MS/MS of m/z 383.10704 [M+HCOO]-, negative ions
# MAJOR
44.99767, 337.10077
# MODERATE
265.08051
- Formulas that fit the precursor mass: C19H18N2O2S (-0.2 ppm), C19H15F5 (-1.6 ppm), C13H23ClF4OS (-1.7 ppm), C14H21F2O5P (-1.9 ppm), C13H21Cl2FN4O (+3.5 ppm); 39 CHNOPSFCl formulas within 5 ppm
- Assigned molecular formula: C19H18N2O2S
- Annotated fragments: 337.10077 C19H17N2O2S-
- Functional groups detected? amide; benzene ring; pyridine; thiophene
- Write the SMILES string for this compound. c1cc(CNC(=O)C(C)Oc2ccccc2)cc(-c2ccsc2)n1
- Instrument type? Orbitrap ID-X
- Energy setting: NCE 20%
